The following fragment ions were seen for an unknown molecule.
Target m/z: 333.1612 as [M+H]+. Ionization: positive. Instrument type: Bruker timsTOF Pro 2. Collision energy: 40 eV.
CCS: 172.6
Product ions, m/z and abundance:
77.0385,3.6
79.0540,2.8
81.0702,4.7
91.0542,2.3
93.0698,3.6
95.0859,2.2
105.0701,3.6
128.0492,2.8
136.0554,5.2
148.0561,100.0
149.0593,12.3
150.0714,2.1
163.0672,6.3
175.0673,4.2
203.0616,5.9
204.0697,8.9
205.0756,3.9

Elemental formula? C18H21FN2O3
Candidate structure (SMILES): O=C(Cn1ccc2ccc(F)cc21)NC1CC(O)C12CCOCC2
Known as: 2-(6-fluoro-1H-indol-1-yl)-N-[(1R,3R)-3-hydroxy-7-oxaspiro[3.5]nonan-1-yl]acetamide
